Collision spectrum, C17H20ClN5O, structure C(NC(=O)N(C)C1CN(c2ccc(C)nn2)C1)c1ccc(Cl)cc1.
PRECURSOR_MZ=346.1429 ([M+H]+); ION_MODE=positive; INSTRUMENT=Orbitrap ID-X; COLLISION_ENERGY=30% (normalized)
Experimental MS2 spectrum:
Peak m/z	I	assignment
110.071	3.4	C5H8N3+
125.015	47.7	C7H6Cl+
136.087	7.1	C7H10N3+
148.087	100.0	C8H10N3+
179.129	91.1	C9H15N4+
346.143	18.7	C17H21ClN5O+
